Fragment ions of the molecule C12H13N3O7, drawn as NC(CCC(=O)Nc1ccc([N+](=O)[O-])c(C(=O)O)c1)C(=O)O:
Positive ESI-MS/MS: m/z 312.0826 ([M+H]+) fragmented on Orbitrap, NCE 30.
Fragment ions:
       mz       int     label
   84.044       100   C4H6NO+
  102.055         4  C4H8NO2+
  130.050        50  C5H8NO3+
  165.030        10 C7H5N2O3+
  295.056         7 C12H11N2O7+
